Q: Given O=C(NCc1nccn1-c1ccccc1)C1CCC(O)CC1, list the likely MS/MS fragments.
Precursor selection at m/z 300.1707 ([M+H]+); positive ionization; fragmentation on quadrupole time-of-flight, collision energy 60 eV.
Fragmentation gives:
dominant: m/z 79.054 [C6H7+], 81.070 [C6H9+], 103.054, 130.065, 156.069 [C10H8N2+], 157.076 [C10H9N2+]
intermediate: m/z 77.039 [C6H5+], 104.050 [C7H6N+], 116.050, 117.057, 155.061 [C10H7N2+]
minor: m/z 89.038 [C7H5+], 90.046 [C7H6+], 128.051 [C9H6N+], 142.053 [C9H6N2+], 145.076 [C9H9N2+]
Ion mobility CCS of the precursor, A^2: 177.1
